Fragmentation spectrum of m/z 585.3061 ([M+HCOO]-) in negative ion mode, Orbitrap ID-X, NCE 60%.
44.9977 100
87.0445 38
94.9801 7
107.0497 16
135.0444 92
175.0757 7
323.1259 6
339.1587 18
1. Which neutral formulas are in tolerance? C32H44O7 (-1.5 ppm), C22H46Cl2N8O3 (+1.7 ppm), C19H42FN10O5P (+3.3 ppm), C25H42ClFN8O2 (-4.5 ppm); 100 CHNOPSFCl formulas within 5 ppm
2. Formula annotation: C32H44O7
3. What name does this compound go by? Ciclesonide
4. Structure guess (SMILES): CC(C)C(=O)OCC(=O)C12OC(C3CCCCC3)OC1CC1C3CCC4=CC(=O)C=CC4(C)C3C(O)CC12C
